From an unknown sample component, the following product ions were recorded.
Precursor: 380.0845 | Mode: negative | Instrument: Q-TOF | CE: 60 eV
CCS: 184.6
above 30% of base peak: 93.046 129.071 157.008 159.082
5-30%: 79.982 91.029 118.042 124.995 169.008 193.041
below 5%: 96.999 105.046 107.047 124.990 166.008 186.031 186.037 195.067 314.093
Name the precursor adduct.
[M-H]-
Neutral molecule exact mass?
381.0914
Precursor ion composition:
C17H19ClN3O3S-
Assigned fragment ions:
157.008 C5H5N2O2S-, 129.071 C10H9-, 93.046 C5H5N2-
m/z 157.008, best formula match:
C5H5N2O2S-
Name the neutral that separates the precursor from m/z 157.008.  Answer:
C12H14ClNO
Neutral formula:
C17H20ClN3O3S
From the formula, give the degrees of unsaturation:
9
Which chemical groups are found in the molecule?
aniline nitrogen; sulfonamide; benzene ring; pyridine; aryl chloride
Structure, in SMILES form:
NS(=O)(=O)c1cccnc1NCC1(c2ccc(Cl)cc2)CCOCC1
